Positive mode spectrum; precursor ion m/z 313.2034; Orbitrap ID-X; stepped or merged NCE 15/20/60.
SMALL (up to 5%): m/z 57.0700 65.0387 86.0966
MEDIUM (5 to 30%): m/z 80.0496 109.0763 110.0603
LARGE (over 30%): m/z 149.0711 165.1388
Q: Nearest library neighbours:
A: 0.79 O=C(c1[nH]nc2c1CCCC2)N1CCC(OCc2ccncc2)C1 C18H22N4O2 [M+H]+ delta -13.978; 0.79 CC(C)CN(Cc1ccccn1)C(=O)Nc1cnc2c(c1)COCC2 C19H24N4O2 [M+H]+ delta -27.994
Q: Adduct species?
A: [M+H]+
Q: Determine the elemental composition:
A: C18H24N4O
Q: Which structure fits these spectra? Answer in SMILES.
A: Cc1cc(NC(=O)N(Cc2ccccn2)CC(C)C)cc(C)n1
